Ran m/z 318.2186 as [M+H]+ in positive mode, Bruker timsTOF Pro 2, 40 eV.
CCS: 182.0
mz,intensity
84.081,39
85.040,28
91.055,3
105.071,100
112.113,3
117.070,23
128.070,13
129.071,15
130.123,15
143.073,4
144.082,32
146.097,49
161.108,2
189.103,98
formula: C18H27N3O2
groups: secondary amine; urea; benzene ring; piperidine
smiles: CCOC1CCN(C(=O)NCC2Cc3ccccc3CN2)CC1
